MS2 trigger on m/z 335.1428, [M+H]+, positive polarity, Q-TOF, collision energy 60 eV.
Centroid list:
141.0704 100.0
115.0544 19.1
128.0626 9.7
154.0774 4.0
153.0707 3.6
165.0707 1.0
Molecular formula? C17H22N2O3S. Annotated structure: CC(Cc1ccc2ccccc2c1)NC(=O)CS(=O)(=O)N(C)C.
